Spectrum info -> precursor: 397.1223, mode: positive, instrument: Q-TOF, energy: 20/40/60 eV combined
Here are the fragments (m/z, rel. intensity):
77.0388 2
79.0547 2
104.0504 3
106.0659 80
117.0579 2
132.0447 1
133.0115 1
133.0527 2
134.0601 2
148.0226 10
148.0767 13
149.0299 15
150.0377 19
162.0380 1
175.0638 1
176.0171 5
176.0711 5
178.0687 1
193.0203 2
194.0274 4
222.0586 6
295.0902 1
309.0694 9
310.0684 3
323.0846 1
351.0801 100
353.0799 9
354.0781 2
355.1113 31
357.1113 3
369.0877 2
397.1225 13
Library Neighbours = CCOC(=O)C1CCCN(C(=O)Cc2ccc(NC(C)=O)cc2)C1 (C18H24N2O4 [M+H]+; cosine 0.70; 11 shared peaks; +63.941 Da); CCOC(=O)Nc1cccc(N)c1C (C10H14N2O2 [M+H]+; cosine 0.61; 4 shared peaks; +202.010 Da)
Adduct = [M+H]+
Neutral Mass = 396.1144
Candidate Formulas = C29H16O2 (0.0 ppm), C21H20N2O4S (+1.6 ppm), C14H25N2O7PS (+7.6 ppm); 183 CHNOPSFCl formulas within 10 ppm
Formula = C21H20N2O4S
Precursor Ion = C21H21N2O4S+
Neutral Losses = C2H2O (ketene) to 355.1113, C2H6O (ethanol) to 351.0801
Rdbe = 13
Smiles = CCOC(=O)c1cc2cc(NC(=O)Cc3ccc(NC(C)=O)cc3)ccc2s1
